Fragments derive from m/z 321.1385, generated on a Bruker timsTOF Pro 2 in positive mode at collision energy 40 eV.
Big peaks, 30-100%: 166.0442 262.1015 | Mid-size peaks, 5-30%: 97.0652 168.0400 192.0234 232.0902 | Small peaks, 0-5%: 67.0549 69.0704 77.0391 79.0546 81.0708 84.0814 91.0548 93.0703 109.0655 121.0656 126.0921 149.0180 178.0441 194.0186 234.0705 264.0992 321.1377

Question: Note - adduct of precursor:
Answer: [M+H]+
Question: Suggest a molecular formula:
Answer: C15H20N4O2S
Question: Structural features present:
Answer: amide, aniline nitrogen, thiophene, pyrimidine
Question: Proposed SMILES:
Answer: Cc1csc2c(NC(CC(N)=O)C3CCOCC3)ncnc12
